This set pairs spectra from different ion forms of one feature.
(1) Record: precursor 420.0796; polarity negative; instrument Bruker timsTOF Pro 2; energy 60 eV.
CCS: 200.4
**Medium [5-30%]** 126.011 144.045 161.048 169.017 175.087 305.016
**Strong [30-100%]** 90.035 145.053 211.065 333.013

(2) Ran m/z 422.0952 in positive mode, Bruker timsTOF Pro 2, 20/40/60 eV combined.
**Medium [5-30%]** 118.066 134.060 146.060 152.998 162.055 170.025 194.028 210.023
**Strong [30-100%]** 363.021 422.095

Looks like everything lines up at 421.0869 from 420.0796 as [M-H]-; 421.0879 from 422.0952 as [M+H]+ neutral.
MolecularFormula: C19H20ClN3O4S. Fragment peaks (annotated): from the [M-H]- precursor, 333.013 C15H10ClN2O3S-, 305.016 C14H10ClN2O2S-, 211.065 C10H12ClN2O-, 169.017 C7H6ClN2O-, 90.035 C6H4N-. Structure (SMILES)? CC(C)NC(=O)c1ccc(Cl)c(NS(=O)(=O)c2ccc3c(c2)CCC(=O)N3)c1.
